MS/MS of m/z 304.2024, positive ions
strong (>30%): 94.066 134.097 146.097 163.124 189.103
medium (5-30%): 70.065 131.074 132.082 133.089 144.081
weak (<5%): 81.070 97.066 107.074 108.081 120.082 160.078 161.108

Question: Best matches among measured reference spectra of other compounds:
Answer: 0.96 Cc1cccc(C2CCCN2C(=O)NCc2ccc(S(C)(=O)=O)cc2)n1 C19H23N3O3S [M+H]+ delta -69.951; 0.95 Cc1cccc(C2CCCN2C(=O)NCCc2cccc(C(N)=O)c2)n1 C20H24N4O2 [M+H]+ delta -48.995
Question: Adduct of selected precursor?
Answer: [M+H]+
Question: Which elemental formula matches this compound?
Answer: C17H25N3O2
Question: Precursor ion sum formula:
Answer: C17H26N3O2+
Question: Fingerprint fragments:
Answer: 70.065 = pyrrolinium (proline/pyrrolidine immonium)
Question: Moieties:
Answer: urea; pyridine; pyrrolidine
Question: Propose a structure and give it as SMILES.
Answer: Cc1cccc(C2CCCN2C(=O)NCC2CCCOC2)n1
Question: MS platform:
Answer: Bruker timsTOF Pro 2
Question: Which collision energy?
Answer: 40 eV
Question: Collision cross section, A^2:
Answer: 172.9
